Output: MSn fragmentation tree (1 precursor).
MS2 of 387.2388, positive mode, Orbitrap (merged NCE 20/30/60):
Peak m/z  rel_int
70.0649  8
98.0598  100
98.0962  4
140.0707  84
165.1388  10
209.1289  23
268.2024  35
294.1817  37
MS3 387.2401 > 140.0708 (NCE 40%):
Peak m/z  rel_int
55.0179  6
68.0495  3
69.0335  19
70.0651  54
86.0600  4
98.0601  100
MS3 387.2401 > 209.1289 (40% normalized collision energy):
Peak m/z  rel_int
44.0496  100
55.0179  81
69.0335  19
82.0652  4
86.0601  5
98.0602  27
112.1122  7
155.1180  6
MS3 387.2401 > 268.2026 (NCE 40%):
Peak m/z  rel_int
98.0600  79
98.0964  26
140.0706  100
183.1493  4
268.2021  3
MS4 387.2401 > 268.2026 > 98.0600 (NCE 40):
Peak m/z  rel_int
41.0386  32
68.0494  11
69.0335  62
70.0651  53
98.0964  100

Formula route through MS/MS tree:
C21H31N4O3+ -(C14H21N3O)-> C7H10NO2+
C21H31N4O3+ -(C10H14N2O)-> C11H17N2O2+
C21H31N4O3+ -(C7H5NO)-> C14H26N3O2+ -(C9H18N2O)-> C5H8NO+
adduct: [M+H]+
formula: C21H30N4O3
smiles: C(=O)(Nc1ccccc1)N1CCC(CN(C)C(=O)CCN2CCCC2=O)CC1
